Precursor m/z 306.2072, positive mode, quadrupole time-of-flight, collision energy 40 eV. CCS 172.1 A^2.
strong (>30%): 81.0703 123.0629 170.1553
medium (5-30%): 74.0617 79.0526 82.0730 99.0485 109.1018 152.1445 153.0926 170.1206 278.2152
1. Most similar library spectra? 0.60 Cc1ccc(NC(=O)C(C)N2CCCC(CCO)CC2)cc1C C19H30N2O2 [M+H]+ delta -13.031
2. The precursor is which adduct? [M+H-CH3OH]+
3. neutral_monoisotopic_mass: 337.2253
4. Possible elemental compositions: C16H32FNO5 (-0.9 ppm), C19H31NO4 (+2.5 ppm), C17H28FN5O (-4.9 ppm), C20H32FNS (+6.5 ppm), C15H33FN3O2P (-9.8 ppm); 16 CHNOPSFCl formulas within 10 ppm
5. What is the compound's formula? C19H31NO4
6. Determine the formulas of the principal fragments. 170.1553 C10H20NO+, 81.0703 C6H9+, 74.0617 C3H8NO+
7. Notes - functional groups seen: ester; amide; methoxy; morpholine
8. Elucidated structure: C(=O)(C1CCC(C(=O)OC)CC1)N1CCOC2(CCCCCC2)C1
